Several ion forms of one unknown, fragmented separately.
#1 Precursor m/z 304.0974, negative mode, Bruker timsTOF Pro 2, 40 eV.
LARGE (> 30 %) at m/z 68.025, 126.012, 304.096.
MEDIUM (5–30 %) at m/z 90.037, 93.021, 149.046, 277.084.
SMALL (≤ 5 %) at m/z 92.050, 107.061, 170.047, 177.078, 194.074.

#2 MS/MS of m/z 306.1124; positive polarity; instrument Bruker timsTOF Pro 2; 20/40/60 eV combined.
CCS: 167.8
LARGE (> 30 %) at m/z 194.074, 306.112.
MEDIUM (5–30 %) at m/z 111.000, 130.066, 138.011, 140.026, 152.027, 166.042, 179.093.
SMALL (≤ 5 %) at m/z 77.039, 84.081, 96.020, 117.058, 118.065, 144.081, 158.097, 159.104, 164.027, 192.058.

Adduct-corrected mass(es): 305.1047 from 304.0974 as [M-H]-; 305.1051 from 306.1124 as [M+H]+.
{"formula": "C14H16ClN5O", "fragments": "from the [M+H]+ precursor, 194.074 C11H13ClN+; 166.042 C9H9ClN+; 140.026 C7H7ClN+; 138.011 C7H5ClN+; 111.000 C6H4Cl+", "name": "N-[1-(2-chlorophenyl)piperidin-3-yl]-1H-1,2,3-triazole-4-carboxamide", "smiles": "N(C(=O)c1c[nH]nn1)C1CCCN(c2ccccc2Cl)C1"}
